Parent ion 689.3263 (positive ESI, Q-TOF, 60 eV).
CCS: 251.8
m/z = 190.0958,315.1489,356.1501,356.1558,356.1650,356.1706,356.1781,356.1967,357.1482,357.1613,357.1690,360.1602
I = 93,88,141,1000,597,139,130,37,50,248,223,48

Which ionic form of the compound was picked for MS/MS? [2M+Na]+. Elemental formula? C17H23N3O4. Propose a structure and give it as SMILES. CC1CCCCC1OCCNC(=O)Cn1c(=O)oc2cccnc21. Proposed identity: N-{2-[(2-methylcyclohexyl)oxy]ethyl}-2-{2-oxo-2H,3H-[1,3]oxazolo[4,5-b]pyridin-3-yl}acetamide.
